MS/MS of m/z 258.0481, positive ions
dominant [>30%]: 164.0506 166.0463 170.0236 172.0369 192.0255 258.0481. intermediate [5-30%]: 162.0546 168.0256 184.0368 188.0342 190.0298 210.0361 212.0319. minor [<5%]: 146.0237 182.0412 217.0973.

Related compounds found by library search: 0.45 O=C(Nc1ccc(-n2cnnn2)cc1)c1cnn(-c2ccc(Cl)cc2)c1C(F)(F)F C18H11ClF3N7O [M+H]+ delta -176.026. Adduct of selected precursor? [M+H]+. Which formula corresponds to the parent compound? C10H6F3N3O2. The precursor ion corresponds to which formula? C10H7F3N3O2+. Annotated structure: O=C(O)c1cn(-c2ccccc2C(F)(F)F)nn1. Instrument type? Orbitrap ID-X. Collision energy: 20% (normalized).
